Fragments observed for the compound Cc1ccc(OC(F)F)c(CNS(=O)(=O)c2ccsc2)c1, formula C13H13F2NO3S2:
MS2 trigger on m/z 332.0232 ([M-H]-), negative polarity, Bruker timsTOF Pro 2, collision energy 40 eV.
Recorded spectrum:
82.9951	6
107.0497	7	C7H7O-
146.9578	5	C4H3O2S2-
161.9687	100	C4H4NO2S2-
CCS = 165.5
